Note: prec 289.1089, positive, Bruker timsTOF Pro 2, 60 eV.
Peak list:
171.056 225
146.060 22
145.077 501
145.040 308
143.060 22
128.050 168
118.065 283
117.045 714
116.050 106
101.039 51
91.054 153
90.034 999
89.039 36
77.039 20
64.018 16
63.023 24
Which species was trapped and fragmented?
[M+H]+
Monoisotopic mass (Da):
288.1011
Precursor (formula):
C17H13N4O+
Assign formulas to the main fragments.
171.056 C10H7N2O+; 145.077 C9H9N2+; 145.040 C8H5N2O+; 128.050 C9H6N+; 117.045 C7H5N2+
State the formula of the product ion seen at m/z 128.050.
C9H6N+
Anyone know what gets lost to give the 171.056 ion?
C7H6N2
Are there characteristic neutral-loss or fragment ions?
77.039 = phenyl
Q: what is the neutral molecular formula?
C17H12N4O
Count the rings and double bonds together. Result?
14
Functional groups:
amide, benzene ring, pyridine, pyrazole
Structural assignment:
O=C(Nc1cnc2ccccc2c1)c1cccc2cn[nH]c12
